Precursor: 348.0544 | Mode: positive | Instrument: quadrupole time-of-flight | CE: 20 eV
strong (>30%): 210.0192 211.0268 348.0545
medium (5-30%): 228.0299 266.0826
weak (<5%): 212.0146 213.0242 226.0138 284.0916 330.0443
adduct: [M+H]+
neutral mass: 347.0461
formula: C14H15F2NO3S2
smiles: CC(CO)CS(=O)(=O)Cc1nc(-c2c(F)cccc2F)cs1
name: 3-{[4-(2,6-difluorophenyl)-1,3-thiazol-2-yl]methanesulfonyl}-2-methylpropan-1-ol
